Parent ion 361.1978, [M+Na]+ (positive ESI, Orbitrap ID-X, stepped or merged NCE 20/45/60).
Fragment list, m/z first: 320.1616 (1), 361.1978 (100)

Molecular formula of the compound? C19H30O5. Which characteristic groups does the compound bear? benzene ring. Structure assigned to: Piperonyl butoxide. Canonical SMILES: CCCCOCCOCCOCc1cc2c(cc1CCC)OCO2.
